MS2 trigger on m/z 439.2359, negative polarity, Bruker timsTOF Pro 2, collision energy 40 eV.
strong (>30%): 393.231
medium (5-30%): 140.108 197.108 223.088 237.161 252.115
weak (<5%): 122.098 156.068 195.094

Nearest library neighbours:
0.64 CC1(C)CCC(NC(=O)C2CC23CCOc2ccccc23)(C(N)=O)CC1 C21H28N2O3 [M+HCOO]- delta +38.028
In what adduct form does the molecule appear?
[M+HCOO]-
Formula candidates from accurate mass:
C16H30N10S (+0.3 ppm), C23H30N4O2 (+2.1 ppm), C18H30F4N4O (+5.4 ppm), C20H34N4O2S (-6.5 ppm), C20H31F5N2 (-7.7 ppm); 45 CHNOPSFCl formulas within 10 ppm
Formula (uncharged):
C23H30N4O2
Can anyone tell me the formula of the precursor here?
C24H31N4O4-
Neutral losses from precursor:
CH2O2 (formic acid from the adduct) to 393.231
Substructures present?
amide; benzene ring; imidazole
In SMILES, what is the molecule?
CN(C)C(=O)C1(CNC(=O)C2CCn3c(cnc3-c3ccccc3)C2)CCCC1
